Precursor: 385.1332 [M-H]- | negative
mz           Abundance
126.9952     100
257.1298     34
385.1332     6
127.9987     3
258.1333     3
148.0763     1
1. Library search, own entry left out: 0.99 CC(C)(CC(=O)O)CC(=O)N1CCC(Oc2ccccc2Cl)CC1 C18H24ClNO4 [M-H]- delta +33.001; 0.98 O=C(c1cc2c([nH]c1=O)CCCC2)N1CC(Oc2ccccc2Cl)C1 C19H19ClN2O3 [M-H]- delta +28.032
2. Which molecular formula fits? C21H23ClN2O3
3. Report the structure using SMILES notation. C1CCCc2cc(C(=O)N3CCCC(Oc4ccccc4Cl)C3)c(=O)[nH]c21
4. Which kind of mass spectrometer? Bruker timsTOF Pro 2
5. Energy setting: 20/40/60 eV combined
6. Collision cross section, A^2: 193.8
